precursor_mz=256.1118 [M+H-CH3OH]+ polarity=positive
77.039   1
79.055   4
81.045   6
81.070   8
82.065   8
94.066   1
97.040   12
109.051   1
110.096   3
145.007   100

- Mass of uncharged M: 287.1304
- Which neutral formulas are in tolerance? C12H21N3O3S (+1.3 ppm), C9H19F2N3O5 (+5.1 ppm), C12H18FN3O4 (+9.1 ppm); 28 CHNOPSFCl formulas within 10 ppm
- So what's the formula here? C12H21N3O3S
- Structure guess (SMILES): COC1CCC(N(C)S(=O)(=O)c2cnn(C)c2)CC1
- What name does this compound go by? N-(4-methoxycyclohexyl)-N,1-dimethyl-1H-pyrazole-4-sulfonamide
- MS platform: Bruker timsTOF Pro 2
- CE: 40 eV
- Collision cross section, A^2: 175.6
